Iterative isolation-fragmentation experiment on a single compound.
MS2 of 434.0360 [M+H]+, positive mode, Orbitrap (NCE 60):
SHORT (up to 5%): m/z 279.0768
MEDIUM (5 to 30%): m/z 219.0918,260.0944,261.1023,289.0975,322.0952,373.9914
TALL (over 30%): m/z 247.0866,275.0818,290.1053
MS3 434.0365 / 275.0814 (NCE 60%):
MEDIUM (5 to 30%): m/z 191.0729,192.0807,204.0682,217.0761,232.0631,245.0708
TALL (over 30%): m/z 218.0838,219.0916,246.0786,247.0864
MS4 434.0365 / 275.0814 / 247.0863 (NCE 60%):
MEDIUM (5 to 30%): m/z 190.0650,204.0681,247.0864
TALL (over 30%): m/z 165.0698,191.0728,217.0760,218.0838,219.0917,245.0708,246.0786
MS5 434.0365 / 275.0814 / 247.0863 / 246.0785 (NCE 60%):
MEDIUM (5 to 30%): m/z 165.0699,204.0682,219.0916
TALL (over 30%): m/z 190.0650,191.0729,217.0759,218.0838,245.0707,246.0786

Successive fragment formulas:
C18H17IN3O2+, minus CH6IN gives C17H11N2O2+, minus CO gives C16H11N2O+, minus H gives C16H10N2O+
From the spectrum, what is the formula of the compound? C18H16IN3O2
Tentative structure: COc1cccc(Nc2c(C(N)=O)cnc3c(C)cc(I)cc23)c1
